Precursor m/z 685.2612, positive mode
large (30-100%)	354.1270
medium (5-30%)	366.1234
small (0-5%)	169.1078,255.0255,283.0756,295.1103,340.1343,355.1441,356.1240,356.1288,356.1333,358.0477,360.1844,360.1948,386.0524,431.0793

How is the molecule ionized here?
[2M+Na]+
Proposed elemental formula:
C17H21N3O2S
Tentative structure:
CNC(=O)CN1CCC(NC(=O)c2csc3ccccc23)CC1
MS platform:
Bruker timsTOF Pro 2
CE:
20/40/60 eV combined
